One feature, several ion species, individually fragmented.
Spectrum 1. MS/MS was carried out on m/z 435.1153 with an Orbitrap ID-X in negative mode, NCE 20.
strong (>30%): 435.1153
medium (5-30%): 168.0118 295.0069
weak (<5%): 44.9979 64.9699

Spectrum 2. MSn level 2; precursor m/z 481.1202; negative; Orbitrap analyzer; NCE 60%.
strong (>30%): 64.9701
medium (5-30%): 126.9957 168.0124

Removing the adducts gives 436.1226 from 435.1153 as [M-H]-, 436.1220 from 481.1202 as [M+HCOO]-.
Formula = C21H25ClN2O4S
Fragments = from the [M-H]- precursor, 168.0118 C7H6NO2S-
Smiles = O=C(COc1ccc(S(=O)(=O)NCc2ccccc2)cc1Cl)N1CCCCCC1
